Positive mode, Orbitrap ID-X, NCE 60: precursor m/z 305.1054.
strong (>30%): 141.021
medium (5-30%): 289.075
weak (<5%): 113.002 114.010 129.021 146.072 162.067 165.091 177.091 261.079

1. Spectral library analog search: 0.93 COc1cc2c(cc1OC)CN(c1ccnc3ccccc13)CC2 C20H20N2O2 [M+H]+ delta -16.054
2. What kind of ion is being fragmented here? [M+H]+
3. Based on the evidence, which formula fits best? C16H17ClN2O2
4. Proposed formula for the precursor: C16H18ClN2O2+
5. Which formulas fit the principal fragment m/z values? 289.075 C15H14ClN2O2+; 141.021 C6H6ClN2+; 114.010 C5H5ClN+
6. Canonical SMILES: COc1cc2c(cc1OC)CN(c1ccncc1Cl)CC2
